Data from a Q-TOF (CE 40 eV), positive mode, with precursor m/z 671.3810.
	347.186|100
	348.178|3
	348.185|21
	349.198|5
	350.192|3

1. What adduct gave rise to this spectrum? [2M+Na]+
2. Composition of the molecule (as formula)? C19H24N4O
3. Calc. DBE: 10
